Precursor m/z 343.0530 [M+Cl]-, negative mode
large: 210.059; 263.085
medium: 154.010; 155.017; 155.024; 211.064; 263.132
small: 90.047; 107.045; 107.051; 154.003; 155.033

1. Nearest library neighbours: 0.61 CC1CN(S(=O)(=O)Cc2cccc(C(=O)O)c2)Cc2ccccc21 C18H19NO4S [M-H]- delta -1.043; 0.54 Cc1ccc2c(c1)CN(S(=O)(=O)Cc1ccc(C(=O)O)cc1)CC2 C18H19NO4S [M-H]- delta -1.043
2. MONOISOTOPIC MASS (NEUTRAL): 308.0831
3. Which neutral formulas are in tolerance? C12H10F2N6O2 (+0.9 ppm), C9H19F3N2O2S2 (-1.3 ppm), C14H16N2O4S (+1.7 ppm), C11H17FN2O5S (-2.0 ppm), C7H11ClF2N10 (+3.6 ppm); 62 CHNOPSFCl formulas within 10 ppm
4. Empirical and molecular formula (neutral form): C14H16N2O4S
5. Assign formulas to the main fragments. 263.085 C13H15N2O2S-; 210.059 C10H12NO2S-; 155.017 C7H7O2S-
6. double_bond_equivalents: 8
7. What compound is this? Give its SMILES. C=CCN(CCC#N)S(=O)(=O)c1cccc(CC(=O)O)c1
8. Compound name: 2-{3-[(2-cyanoethyl)(prop-2-en-1-yl)sulfamoyl]phenyl}acetic acid
9. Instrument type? Bruker timsTOF Pro 2
10. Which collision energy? 20/40/60 eV combined
11. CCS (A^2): 169.5
